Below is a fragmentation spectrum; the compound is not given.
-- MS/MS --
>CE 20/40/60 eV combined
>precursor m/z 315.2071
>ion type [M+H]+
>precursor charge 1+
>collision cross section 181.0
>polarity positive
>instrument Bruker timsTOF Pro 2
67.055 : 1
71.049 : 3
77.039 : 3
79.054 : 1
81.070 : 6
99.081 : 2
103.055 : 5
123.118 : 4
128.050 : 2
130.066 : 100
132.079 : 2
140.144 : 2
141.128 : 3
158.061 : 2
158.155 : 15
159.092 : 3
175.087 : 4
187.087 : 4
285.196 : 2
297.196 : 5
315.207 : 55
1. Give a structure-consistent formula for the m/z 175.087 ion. C10H11N2O+
2. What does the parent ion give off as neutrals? H2O (water) to 297.196
3. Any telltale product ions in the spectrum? 130.066 = indolylmethyl (quinolinium); 77.039 = phenyl
4. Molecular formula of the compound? C19H26N2O2
5. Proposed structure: CC1(C)CCC(CCNC(=O)Cc2c[nH]c3ccccc23)OC1
